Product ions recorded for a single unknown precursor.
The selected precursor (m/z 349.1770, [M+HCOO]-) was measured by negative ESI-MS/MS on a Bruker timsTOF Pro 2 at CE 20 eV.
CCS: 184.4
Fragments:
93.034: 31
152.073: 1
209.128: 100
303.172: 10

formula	C17H24N2O3
smiles	CCNC(=O)C1(NC(=O)CCOc2ccccc2)CCCC1
